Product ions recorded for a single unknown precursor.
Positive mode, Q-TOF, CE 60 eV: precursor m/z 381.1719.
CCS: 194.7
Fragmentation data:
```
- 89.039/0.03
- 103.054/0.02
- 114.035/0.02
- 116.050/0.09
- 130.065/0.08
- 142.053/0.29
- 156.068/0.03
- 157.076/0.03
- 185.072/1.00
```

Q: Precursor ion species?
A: [M+H]+
Q: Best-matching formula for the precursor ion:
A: C21H22FN4O2+
Q: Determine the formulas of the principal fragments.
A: 156.068 C10H8N2+; 142.053 C9H6N2+; 130.065 C9H8N+; 116.050 C8H6N+
Q: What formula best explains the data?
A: C21H21FN4O2
Q: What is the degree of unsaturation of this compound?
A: 13
Q: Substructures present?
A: amide; benzene ring; pyridine; piperidine; pyrazole; aryl fluoride
Q: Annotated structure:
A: c1ccc(F)c(OC2CCN(C(=O)c3cc(C)n(-c4ccccc4)n3)CC2)n1
